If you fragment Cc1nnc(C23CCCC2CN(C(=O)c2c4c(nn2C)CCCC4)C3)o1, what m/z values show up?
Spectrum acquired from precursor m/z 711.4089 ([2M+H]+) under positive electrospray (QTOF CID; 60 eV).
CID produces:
INTENSE (over 30%): [163.0869 [C9H11N2O+] 220.1089 [C11H14N3O2+] 356.2076 [C19H26N5O2+]]
MODERATE (5 to 30%): [177.1032 [C10H13N2O+] 192.1131 [C10H14N3O+]]
